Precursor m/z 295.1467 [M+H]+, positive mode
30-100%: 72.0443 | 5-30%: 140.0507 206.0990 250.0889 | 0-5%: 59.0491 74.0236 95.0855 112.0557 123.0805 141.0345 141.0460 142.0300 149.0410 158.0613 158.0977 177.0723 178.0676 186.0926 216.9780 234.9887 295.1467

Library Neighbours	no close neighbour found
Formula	C12H20F2N2O4
Fragments	250.0889 C10H14F2NO4+; 206.0990 C9H14F2NO2+; 178.0676 C7H10F2NO2+; 149.0410 C6H7F2O2+; 72.0443 C3H6NO+
Neutral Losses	C2H7N (dimethylamine or ethylamine) to 250.0889
Smiles	FC(F)(C(=O)OCC)C1(O)CCN(C(=O)N(C)C)CC1
Instrument	Orbitrap ID-X
Collision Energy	NCE 30%
